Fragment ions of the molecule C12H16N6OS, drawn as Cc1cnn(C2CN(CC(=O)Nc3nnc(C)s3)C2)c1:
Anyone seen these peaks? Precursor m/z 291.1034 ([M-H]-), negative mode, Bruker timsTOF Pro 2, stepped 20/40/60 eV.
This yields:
      m/z   int [%]       ion
=============================
  110.036        70
  114.013        19  C3H4N3S-
  183.035        38 C6H7N4OS-
  218.104        32
  291.104       100 C12H15N6OS-
CCS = 167.1
